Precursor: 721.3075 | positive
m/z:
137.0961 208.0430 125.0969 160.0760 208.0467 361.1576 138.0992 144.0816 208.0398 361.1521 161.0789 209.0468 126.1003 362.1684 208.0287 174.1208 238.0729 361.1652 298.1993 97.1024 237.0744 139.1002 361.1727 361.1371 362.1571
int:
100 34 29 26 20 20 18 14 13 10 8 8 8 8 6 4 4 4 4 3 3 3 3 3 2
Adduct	[2M+H]+
Neutral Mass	360.1508
Formula	C19H24N2O3S
Rdbe	9
Smiles	Cc1c(S(=O)(=O)N2CC3(CCCO3)C2C2CC2)c2ccccc2n1C
Instrument	Bruker timsTOF Pro 2
Collision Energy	20/40/60 eV combined
Ccs	250.6
